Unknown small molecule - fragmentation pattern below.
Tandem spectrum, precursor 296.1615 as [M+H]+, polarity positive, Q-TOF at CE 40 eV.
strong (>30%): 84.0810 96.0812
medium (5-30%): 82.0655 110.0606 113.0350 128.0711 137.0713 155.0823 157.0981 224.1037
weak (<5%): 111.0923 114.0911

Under [M+H]+, neutral M equals 296.1615 - 1.0073 = 295.1542 Da.
Within 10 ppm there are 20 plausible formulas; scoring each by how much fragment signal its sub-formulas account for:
C14H21N3O4 +3.4 ppm, 100%
C8H22N7O3P +6.9 ppm, 92%
C9H19F2N7O2 -8.8 ppm, 90%
C14H21N3O4 accounts for the largest share of fragment intensity and is selected (+3.4 ppm, RDBE 6).
Annotated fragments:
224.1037 C10H14N3O3+, loss of C4H8O
128.0711 C6H10NO2+, loss of C8H12N2O2
114.0911 C6H12NO+, loss of C8H10N2O3
113.0350 C4H5N2O2+, loss of C10H17NO2
110.0606 C6H8NO+, loss of C8H14N2O3
96.0812 C6H10N+, loss of C8H12N2O4
84.0810 C5H10N+, loss of C9H12N2O4; tetrahydropyridinium (piperidine type)
82.0655 C5H8N+, loss of C9H14N2O4
The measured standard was 3-{2-[3-(cyclopropylmethoxy)piperidin-1-yl]-2-oxoethyl}-5-methyl-2,3-dihydro-1,3,4-oxadiazol-2-one (C14H21N3O4), SMILES C1(COC2CCCN(C(=O)Cn3nc(C)oc3=O)C2)CC1.
